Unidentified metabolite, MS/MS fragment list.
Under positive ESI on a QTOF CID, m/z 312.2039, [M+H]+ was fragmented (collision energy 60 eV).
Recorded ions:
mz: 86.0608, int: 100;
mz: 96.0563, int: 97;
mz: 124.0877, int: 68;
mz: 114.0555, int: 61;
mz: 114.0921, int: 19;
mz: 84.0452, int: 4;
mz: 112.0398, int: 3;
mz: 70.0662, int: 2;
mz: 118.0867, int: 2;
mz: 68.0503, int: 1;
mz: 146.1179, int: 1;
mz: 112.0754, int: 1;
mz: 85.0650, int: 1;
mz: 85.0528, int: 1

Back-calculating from [M+H]+, 312.2039 - 1.0073 yields a neutral mass of 311.1966 Da.
10 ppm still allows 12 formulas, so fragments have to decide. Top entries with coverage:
C11H26FN5O4 -0.8 ppm, 81%
C14H25N5O3 +2.8 ppm, 100%
C12H22FN9 -5.1 ppm, 48%
C9H26ClN9O +5.6 ppm, 36%
C9H23F2N9O -8.8 ppm, 99%
Coverage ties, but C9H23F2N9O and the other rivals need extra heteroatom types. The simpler C14H25N5O3 is right (+2.8 ppm; RDBE 5).
Here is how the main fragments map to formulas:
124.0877 C6H10N3+, loss of C8H16N2O3
114.0921 C6H12NO+, loss of C8H14N4O2
114.0555 C5H8NO2+, loss of C9H18N4O
112.0398 C5H6NO2+, loss of C9H20N4O
96.0563 C4H6N3+, loss of C10H20N2O3
86.0608 C4H8NO+, loss of C10H18N4O2
84.0452 C4H6NO+, loss of C10H20N4O2
Assign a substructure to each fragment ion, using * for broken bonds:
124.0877 *Cc1nn(CC)nc1C
114.0921 *CCC1COCCN1*
114.0555 *C(=O)N1CCOCC1*
112.0398 *C(=O)N1CCOCC1*
Solution: N-[(2-ethyl-5-methyl-2H-1,2,3-triazol-4-yl)methyl]-3-(2-methoxyethyl)morpholine-4-carboxamide (C14H25N5O3), SMILES CCn1nc(C)c(CNC(=O)N2CCOCC2CCOC)n1.
